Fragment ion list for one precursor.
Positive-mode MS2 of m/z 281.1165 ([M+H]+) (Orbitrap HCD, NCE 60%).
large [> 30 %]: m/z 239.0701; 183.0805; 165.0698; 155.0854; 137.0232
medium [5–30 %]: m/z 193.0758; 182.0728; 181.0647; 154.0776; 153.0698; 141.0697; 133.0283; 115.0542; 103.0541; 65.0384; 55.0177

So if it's [M+H]+, the molecule itself is 281.1165 - 1.0073 = 280.1092 Da.
Even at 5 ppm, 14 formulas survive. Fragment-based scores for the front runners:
C12H17N4O2P +1.1 ppm, 77%
C18H16O3 -2.6 ppm, 99%
C11H13FN6O2 +2.9 ppm, 76%
C9H18FN4O3P -3.0 ppm, 86%
Best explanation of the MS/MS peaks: C18H16O3 (-2.6 ppm, RDBE 11).
Formulas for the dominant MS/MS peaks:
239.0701 C15H11O3+, loss of propene (C3H6)
133.0283 C8H5O2+, loss of C10H12O
103.0541 C8H7+, loss of C10H10O3
The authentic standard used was ipriflavone, C18H16O3, SMILES CC(C)Oc1ccc2c(=O)c(-c3ccccc3)coc2c1.
